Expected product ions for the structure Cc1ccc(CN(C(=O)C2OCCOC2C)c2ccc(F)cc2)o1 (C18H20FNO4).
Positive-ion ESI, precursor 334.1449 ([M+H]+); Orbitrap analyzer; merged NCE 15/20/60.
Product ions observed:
strong (>30%): 95.049 [C6H7O+] 240.103 [C12H15FNO3+]
medium (5-30%): 101.059 [C5H9O2+]
weak (<5%): 43.018 [C2H3O+] 57.033 [C3H5O+] 67.054 [C5H7+] 112.055 [C6H7FN+]
